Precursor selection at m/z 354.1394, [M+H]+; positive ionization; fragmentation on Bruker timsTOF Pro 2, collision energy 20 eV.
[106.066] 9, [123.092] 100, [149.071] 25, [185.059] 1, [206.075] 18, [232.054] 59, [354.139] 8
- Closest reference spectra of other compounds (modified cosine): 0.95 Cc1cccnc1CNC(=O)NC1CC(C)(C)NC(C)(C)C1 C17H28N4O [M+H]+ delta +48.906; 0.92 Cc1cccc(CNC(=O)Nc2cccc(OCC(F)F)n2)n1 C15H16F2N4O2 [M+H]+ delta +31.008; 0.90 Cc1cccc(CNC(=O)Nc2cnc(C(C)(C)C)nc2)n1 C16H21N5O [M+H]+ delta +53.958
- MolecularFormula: C18H19N5OS
- Assigned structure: CSc1cnn(-c2ccccc2)c1NC(=O)NCc1cccc(C)n1
